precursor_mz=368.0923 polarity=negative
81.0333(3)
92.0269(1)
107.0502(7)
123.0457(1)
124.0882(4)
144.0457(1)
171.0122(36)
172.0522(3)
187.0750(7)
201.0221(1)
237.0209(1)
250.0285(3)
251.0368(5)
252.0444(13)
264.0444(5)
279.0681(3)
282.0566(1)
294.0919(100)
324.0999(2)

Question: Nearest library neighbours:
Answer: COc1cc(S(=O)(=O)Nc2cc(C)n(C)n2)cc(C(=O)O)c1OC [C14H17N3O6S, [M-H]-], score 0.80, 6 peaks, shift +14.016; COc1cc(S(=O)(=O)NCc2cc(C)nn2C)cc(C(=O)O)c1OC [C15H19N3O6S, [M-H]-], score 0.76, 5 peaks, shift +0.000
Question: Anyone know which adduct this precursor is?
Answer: [M-H]-
Question: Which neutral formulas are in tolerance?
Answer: C9H18F3N3O9 (+0.2 ppm), C15H19N3O6S (+0.3 ppm), C20H16FNO5 (-4.5 ppm), C9H23ClF2N5O2PS (+7.9 ppm), C10H16F5N3O6 (+9.9 ppm); 118 CHNOPSFCl formulas within 10 ppm
Question: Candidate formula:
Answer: C15H19N3O6S
Question: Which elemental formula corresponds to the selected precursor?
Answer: C15H18N3O6S-
Question: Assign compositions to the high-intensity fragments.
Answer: 294.0919 C13H16N3O3S-, 252.0444 C10H10N3O3S-, 171.0122 C7H7O3S-
Question: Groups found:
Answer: carboxylic acid; methoxy; sulfonamide; benzene ring; pyrazole
Question: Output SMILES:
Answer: n1(C(C)C)ccc(NS(=O)(=O)c2cc(OC)c(OC)c(C(=O)O)c2)n1
Question: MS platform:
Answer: Bruker timsTOF Pro 2
Question: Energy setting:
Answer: 20/40/60 eV combined
Question: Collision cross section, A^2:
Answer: 189.6
